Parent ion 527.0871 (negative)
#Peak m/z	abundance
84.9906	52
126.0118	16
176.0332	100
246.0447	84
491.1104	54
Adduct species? [M+Cl]-. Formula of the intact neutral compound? C23H20ClF3N4O3. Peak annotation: 491.1104 C23H19ClF3N4O3-; 176.0332 C7H5F3NO-; 84.9906 CF3O-. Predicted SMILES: O=C(Nc1ccc(OC(F)(F)F)cc1)C1CCCN(c2ccc(=O)n(-c3cccc(Cl)c3)n2)C1. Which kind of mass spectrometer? Orbitrap ID-X. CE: NCE 20/30/60 merged.
